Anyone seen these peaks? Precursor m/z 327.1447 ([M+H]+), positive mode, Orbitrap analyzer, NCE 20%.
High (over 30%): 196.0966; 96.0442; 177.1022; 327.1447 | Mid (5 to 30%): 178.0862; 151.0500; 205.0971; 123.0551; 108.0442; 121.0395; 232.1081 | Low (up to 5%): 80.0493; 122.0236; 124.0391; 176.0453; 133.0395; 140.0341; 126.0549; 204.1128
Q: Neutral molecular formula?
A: C17H18N4O3
Q: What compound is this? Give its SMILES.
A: CC(C)Cn1cccc(-c2nc(Cn3ccccc3=O)no2)c1=O
